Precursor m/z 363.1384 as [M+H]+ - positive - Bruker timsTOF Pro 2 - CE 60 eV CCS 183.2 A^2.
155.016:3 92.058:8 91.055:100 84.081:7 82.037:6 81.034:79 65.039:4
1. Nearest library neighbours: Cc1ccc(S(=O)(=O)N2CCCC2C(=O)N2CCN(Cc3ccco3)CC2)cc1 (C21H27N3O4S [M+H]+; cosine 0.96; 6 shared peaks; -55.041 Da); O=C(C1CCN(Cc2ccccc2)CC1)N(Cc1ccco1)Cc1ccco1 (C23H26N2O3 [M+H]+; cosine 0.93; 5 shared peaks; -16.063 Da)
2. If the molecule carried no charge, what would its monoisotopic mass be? 362.1300
3. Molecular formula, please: C18H22N2O4S
4. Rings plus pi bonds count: 9
5. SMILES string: Cc1ccc(S(=O)(=O)N2CCCCC2C(=O)NCc2ccco2)cc1
6. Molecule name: N-[(furan-2-yl)methyl]-1-(4-methylbenzenesulfonyl)piperidine-2-carboxamide
